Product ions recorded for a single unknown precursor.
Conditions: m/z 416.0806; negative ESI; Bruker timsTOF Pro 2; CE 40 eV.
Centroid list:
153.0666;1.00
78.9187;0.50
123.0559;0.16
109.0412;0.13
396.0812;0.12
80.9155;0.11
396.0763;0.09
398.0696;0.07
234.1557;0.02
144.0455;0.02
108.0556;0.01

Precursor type [M-H]-; M(neutral) = 416.0806 + 1.0073 = 417.0879 Da.
Elemental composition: C17H22BrF2N3O2, +3.7 ppm, RDBE 7.
Major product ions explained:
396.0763 C17H20BrFN3O2-, loss of hydrogen fluoride (FH)
153.0666 C7H9N2O2-, loss of C10H12BrF2N
123.0559 C6H7N2O-, loss of C11H14BrF2NO
109.0412 C5H5N2O-, loss of C12H16BrF2NO
78.9187 Br-, loss of C17H21F2N3O2; bromide
Taken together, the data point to O=C(NC1CCN(c2ccccc2Br)C1)C1COCCN1CC(F)F (C17H22BrF2N3O2).
